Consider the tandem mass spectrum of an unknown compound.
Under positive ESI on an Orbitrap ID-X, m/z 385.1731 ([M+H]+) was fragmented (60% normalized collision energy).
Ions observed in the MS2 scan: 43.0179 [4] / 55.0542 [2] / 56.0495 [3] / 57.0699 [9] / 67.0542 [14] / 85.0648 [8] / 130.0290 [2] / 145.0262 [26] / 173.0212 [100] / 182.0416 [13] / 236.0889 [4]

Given [M+H]+, one obtains M = 385.1731 - 1.0073 = 384.1658 Da.
Accurate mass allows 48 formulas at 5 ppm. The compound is C19H23F3N2O3 (-0.7 ppm, 8 rings plus double bonds).
Assigned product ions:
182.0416 C9H6F2NO+, loss of C10H18FNO2
173.0212 C8H4F3O+, loss of C11H20N2O2
145.0262 C7H4F3+, loss of C12H20N2O3
67.0542 C5H7+, loss of C14H17F3N2O3
57.0699 C4H9+, loss of C15H15F3N2O3; butyl cation
Matched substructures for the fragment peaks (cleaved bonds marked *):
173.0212 *C(=O)c1ccccc1C(F)(F)F
145.0262 *c1ccccc1C(F)(F)F
Note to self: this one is O=C(NC1CCN(C(=O)c2ccccc2C(F)(F)F)CC1)C1CCOCC1, C19H23F3N2O3.
